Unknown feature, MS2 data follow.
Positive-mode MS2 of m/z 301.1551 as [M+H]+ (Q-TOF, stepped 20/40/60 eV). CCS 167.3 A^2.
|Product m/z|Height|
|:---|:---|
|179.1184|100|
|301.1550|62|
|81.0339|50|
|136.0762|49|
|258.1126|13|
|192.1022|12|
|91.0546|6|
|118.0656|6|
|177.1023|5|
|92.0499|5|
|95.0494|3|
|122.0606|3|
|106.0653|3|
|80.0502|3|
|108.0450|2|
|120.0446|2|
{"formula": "C17H20N2O3", "smiles": "O=C(CCc1ccco1)N1CCN(c2ccccc2O)CC1"}
